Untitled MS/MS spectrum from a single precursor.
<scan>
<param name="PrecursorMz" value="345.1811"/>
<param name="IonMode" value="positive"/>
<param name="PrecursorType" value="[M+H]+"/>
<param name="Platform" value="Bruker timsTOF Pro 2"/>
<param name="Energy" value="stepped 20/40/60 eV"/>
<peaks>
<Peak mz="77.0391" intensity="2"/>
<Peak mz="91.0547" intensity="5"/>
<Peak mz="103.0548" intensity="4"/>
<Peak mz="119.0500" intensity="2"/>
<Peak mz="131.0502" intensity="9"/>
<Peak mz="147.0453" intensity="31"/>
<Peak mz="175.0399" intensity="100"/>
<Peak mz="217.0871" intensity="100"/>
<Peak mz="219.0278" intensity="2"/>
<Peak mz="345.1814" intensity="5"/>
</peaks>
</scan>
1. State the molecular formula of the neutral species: C19H24N2O4
2. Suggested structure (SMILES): C1CCC(C(N)=O)CN1C(=O)C1=Cc2ccc(OCCC)cc2OC1
